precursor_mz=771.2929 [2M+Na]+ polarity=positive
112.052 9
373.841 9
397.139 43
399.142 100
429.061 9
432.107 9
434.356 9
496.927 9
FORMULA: C19H23ClN4O2
SMILES: O=C(c1cnn(-c2cccc(Cl)c2)c1)N1CCCC1CN1CCOCC1
NAME: 4-({1-[1-(3-chlorophenyl)-1H-pyrazole-4-carbonyl]pyrrolidin-2-yl}methyl)morpholine
INSTRUMENT: Bruker timsTOF Pro 2
COLLISION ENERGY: 40 eV
CCS: 263.9
